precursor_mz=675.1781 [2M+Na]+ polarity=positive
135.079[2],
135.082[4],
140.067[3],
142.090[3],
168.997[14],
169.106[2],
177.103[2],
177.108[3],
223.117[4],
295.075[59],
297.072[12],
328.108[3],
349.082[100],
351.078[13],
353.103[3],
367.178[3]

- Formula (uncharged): C14H18N2O5S
- Assign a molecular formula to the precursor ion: C28H36N4NaO10S2+
- Detected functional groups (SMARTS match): ester, amide, methoxy, carbamate, piperidine, thiophene
- In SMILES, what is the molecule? COC(=O)c1ccc(C(=O)NC2CCCN(C(=O)OC)C2)s1
- Which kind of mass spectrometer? Bruker timsTOF Pro 2
- Collision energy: 60 eV
- Collision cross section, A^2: 249.1
